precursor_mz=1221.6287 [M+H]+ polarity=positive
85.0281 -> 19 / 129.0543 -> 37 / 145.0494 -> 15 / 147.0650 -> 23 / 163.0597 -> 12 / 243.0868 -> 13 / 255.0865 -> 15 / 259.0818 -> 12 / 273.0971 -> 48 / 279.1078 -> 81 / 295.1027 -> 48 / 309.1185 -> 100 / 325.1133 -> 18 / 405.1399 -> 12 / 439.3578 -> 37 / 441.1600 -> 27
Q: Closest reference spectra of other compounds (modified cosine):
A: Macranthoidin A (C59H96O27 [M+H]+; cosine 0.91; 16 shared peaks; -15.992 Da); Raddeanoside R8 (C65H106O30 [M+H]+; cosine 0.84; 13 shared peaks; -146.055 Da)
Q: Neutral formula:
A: C59H96O26
Q: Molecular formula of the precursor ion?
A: C59H97O26+
Q: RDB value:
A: 12
Q: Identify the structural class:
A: Lipids and lipid-like molecules > Prenol lipids
Q: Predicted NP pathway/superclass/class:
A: Terpenoids; Triterpenoids; Oleanane triterpenoids
Q: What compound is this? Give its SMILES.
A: CC1OC(OC2C(CO)OC(OCC3OC(OC(=O)C45CCC(C)(C)CC4C4=CCC6C7(C)CCC(OC8OCC(O)C(O)C8OC8OC(CO)C(O)C(O)C8O)C(C)(C)C7CCC6(C)C4(C)CC5)C(O)C(O)C3O)C(O)C2O)C(O)C(O)C1O
Q: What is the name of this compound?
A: Ciwujianoside A1
Q: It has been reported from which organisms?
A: Eleutherococcus senticosus, Anemone flaccida, Caulophyllum thalictroides
Q: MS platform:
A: Orbitrap ID-X
Q: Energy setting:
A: NCE 15%
